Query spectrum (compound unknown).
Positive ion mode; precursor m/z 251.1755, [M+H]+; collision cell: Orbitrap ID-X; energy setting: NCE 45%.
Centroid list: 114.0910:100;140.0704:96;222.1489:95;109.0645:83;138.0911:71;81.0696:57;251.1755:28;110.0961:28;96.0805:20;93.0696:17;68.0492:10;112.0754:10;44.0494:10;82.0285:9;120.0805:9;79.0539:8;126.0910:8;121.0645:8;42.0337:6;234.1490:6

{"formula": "C14H22N2O2", "groups": "amide, secondary amine, piperidine, morpholine", "name": "3-{6-azaspiro[2.5]octane-1-carbonyl}-8-oxa-3-azabicyclo[3.2.1]octane", "smiles": "O=C(C1CC12CCNCC2)N1CC2CCC(C1)O2"}
